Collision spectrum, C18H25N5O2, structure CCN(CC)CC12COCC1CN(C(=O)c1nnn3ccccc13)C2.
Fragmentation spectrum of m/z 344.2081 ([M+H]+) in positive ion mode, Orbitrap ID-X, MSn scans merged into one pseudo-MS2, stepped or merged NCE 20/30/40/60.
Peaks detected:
BEGIN PEAKS
344.207[8]
197.165[58]
175.097[4]
170.154[81]
168.138[31]
138.128[3]
120.044[23]
110.060[30]
94.065[11]
92.049[11]
86.096[100]
74.096[4]
67.054[15]
65.038[26]
58.065[10]
41.039[3]
END PEAKS
